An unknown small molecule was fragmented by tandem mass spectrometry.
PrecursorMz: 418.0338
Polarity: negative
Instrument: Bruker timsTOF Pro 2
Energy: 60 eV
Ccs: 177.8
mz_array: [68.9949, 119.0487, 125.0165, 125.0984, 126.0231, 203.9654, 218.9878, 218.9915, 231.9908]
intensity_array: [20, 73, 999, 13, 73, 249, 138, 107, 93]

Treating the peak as [M+HCOO]- leaves a neutral of 418.0338 - 44.9982 = 373.0356 Da.
Accurate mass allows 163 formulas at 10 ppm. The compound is C13H15ClF3NO4S (-1.7 ppm, 5 rings plus double bonds).
The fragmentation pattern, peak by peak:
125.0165 C7H6Cl-, loss of C7H10F3NO6S
119.0487 C8H7O-, loss of C6H9ClF3NO5S
Matched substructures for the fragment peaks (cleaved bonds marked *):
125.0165 *c1cc(Cl)c(*)cc1C
119.0487 *c1cc(*)c(OC)cc1C
The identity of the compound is COc1cc(C)c(S(=O)(=O)N2CCC(O)(C(F)(F)F)C2)cc1Cl, formula C13H15ClF3NO4S.
